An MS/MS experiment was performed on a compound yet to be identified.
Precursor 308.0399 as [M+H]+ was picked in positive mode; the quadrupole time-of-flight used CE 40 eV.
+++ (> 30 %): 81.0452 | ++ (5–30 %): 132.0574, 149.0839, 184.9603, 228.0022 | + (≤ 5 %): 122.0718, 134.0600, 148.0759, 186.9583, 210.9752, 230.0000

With [M+H]+ as the ion type, we get M = 308.0399 - 1.0073 = 307.0326.
The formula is C13H14BrN3O (+2.0 ppm, RDBE 8).
Explaining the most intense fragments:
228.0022 C9H11BrNO+, loss of C4H4N2
184.9603 C7H6BrO+, loss of C6H9N3
149.0839 C9H11NO+, loss of C4H4BrN2
132.0574 C7H6N3+, loss of C6H9BrO
81.0452 C4H5N2+, loss of C9H10BrNO
Q: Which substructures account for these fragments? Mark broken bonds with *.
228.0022 *N1CCOc2ccc(Br)cc2C1
149.0839 *c1ccc2c(c1)CN(*)CCO2
81.0452 *Cc1c[nH]cn1
The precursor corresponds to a C13H14BrN3O species with structure Brc1ccc2c(c1)CN(Cc1c[nH]cn1)CCO2.
